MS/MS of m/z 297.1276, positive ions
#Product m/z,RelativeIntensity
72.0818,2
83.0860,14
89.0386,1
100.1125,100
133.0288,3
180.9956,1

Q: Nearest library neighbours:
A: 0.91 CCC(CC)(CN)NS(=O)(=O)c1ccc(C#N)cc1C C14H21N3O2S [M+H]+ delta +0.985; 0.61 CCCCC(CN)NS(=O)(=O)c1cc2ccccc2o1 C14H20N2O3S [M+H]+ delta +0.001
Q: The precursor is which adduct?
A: [M+H]+
Q: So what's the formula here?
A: C14H20N2O3S
Q: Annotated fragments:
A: 100.1125 C6H14N+, 83.0860 C6H11+
Q: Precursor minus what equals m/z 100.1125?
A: C8H7NO3S
Q: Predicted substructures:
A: primary amine, sulfonamide, benzene ring, furan
Q: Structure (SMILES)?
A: CCC(CC)(CN)NS(=O)(=O)c1cc2ccccc2o1
Q: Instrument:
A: Bruker timsTOF Pro 2
Q: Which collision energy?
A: 40 eV
Q: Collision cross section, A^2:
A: 169.2
